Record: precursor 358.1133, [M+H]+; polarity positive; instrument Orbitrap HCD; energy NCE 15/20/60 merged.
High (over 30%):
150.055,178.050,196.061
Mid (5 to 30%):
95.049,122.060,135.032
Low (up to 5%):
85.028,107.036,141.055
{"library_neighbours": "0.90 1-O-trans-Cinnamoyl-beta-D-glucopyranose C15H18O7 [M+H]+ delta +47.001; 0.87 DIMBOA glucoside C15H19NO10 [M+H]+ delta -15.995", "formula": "C15H19NO9", "fragments": "196.061 C9H10NO4+; 178.050 C9H8NO3+; 150.055 C8H8NO2+; 135.032 C7H5NO2+; 122.060 C7H8NO+; 95.049 C6H7O+", "smiles": "COc1ccc2c(c1)OC(OC1OC(CO)C(O)C(O)C1O)C(=O)N2", "name": "(2S,3R,4S,5S,6R)-2-[[(2R)-3-hydroxy-7-methoxy-2H-1,4-benzoxazin-2-yl]oxy]-6-(hydroxymethyl)oxane-3,4,5-triol"}
